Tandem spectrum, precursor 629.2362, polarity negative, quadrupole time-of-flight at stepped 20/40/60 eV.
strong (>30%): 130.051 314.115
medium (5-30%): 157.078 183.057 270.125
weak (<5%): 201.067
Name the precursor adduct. [2M-H]-
Monoisotopic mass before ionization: 315.1219
Write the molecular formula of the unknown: C16H17N3O4
Q: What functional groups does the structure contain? carboxylic acid, amide, benzene ring, morpholine, pyrazole
What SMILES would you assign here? OC(=O)C1COCCN1C(=O)Cc1ccc(-n2cccn2)cc1
